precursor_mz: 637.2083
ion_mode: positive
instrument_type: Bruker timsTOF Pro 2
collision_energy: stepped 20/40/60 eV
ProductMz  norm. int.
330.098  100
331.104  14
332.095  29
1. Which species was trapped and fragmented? [2M+Na]+
2. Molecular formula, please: C15H18ClN3O2
